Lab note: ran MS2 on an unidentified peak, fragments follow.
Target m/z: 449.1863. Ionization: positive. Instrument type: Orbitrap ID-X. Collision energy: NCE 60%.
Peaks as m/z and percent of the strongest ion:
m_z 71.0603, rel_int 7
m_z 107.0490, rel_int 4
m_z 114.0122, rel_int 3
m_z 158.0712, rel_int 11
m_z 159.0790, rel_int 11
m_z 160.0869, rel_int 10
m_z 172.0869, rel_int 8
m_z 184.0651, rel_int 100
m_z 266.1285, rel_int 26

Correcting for [M+H]+, the parent compound comes out at 449.1863 - 1.0073 = 448.1790 Da.
Taking C22H24N8OS from the 104 candidates at 5 ppm (-0.8 ppm error, RDBE 15).
Fragment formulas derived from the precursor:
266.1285 C16H16N3O+, loss of C6H9N5S
184.0651 C6H10N5S+, loss of C16H15N3O
172.0869 C10H10N3+, loss of C12H15N5OS
160.0869 C9H10N3+, loss of C13H15N5OS
159.0790 C9H9N3+, loss of C13H16N5OS
158.0712 C9H8N3+, loss of C13H17N5OS
107.0490 C7H7O+, loss of C15H18N8S
Here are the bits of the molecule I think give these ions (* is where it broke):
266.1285 *c1nnc(CCc2ccccc2O)n1-c1ccccc1
184.0651 *SCc1nc(N)nc(N(C)C)n1
172.0869 *CCc1nnc(*)n1-c1ccccc1
160.0869 *Cc1nnc(*)n1-c1ccccc1
Annotation: n1c(N)nc(CSc2nnc(CCc3ccccc3O)n2-c2ccccc2)nc1N(C)C, C22H24N8OS
